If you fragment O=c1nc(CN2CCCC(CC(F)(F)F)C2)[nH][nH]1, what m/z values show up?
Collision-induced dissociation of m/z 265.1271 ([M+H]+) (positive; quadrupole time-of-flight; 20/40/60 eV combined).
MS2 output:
> 30 %: 180.1006 [C8H13F3N+] 265.1283 [C10H16F3N4O+]
5–30 %: 117.0520 [C6H7F2+]
≤ 5 %: 73.0458 [C4H6F+] 97.0457 98.0364 [C3H4N3O+] 137.0583 [C6H8F3+]
CCS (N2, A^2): 155.4
